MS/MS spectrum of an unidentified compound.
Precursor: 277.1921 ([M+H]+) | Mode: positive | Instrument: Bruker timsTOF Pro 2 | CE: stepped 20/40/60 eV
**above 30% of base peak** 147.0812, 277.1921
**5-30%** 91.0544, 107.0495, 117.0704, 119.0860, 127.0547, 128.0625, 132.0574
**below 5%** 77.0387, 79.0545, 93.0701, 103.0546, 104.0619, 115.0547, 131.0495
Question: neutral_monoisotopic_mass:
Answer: 276.1838
Question: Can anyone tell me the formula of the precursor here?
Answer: C16H25N2O2+
Question: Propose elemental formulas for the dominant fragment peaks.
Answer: 147.0812 C10H11O+, 128.0625 C10H8+, 119.0860 C9H11+, 107.0495 C7H7O+, 91.0544 C7H7+
Question: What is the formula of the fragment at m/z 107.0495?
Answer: C7H7O+
Question: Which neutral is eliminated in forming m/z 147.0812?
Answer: C6H14N2O
Question: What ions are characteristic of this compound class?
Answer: 107.0495 = hydroxybenzyl; 91.0544 = benzyl/tropylium; 77.0387 = phenyl
Question: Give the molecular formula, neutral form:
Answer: C16H24N2O2
Question: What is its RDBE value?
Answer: 6
Question: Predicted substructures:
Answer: alcohol; secondary amine; tertiary amine; benzene ring; piperazine
Question: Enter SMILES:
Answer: OCCC1CN(CCc2ccc3c(c2)CCO3)CCN1
Question: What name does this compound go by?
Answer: 2-{4-[2-(2,3-dihydro-1-benzofuran-5-yl)ethyl]piperazin-2-yl}ethan-1-ol
